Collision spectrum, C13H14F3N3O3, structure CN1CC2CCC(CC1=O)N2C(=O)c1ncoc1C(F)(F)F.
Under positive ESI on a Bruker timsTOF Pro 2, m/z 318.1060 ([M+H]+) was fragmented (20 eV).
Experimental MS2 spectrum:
137.1080	2
138.0922	2
181.0227	2
259.0697	2
276.0959	100
287.0646	11
300.0965	46
318.1072	79
